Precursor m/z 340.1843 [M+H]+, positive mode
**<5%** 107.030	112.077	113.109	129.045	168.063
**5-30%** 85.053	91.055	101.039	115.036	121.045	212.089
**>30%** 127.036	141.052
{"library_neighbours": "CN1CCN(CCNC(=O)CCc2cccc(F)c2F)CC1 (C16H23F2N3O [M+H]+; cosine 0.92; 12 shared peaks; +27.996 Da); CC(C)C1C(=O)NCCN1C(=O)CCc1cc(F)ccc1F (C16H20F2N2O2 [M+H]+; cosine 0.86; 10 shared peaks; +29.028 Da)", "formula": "C17H23F2N3O2", "fragments": "212.089 C11H12F2NO+, 141.052 C8H7F2+, 127.036 C7H5F2+, 115.036 C6H5F2+, 85.053 C4H7NO+", "smiles": "CC(=O)N1CCN(CCNC(=O)CCc2cccc(F)c2F)CC1", "instrument": "Bruker timsTOF Pro 2", "collision_energy": "60 eV", "ccs": "173.8"}
